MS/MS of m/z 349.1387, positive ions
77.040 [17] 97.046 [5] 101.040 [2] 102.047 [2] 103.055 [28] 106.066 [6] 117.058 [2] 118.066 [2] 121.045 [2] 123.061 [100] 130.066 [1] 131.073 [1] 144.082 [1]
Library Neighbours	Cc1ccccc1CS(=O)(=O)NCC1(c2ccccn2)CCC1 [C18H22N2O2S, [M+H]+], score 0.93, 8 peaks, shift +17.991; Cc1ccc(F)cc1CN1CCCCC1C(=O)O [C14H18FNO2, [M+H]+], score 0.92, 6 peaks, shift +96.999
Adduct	[M+H]+
Candidate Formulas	C13H24F4N2S2 (-0.8 ppm), C18H21FN2O2S (+1.9 ppm), C14H17FN8S (+9.6 ppm); 86 CHNOPSFCl formulas within 10 ppm
Formula	C18H21FN2O2S
Groups	sulfonamide, benzene ring, pyridine, aryl fluoride
Smiles	Cc1ccc(CS(=O)(=O)NCC2(c3ccccn3)CCC2)c(F)c1
Instrument	Bruker timsTOF Pro 2
Collision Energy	60 eV
Ccs	177.4
